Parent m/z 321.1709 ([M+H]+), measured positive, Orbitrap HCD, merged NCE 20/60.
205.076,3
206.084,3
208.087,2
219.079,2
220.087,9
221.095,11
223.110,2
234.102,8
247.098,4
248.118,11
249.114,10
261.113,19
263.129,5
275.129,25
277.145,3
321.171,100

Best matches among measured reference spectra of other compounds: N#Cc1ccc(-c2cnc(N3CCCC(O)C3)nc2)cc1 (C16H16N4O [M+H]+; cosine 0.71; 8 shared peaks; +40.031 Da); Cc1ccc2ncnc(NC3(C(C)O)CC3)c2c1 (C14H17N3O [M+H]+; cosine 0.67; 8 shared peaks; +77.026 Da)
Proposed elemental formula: C19H20N4O
What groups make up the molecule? benzene ring; pyridine; morpholine
Annotated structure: CNc1ccc(-c2nc(N3CCOCC3)cc3ccccc23)cn1
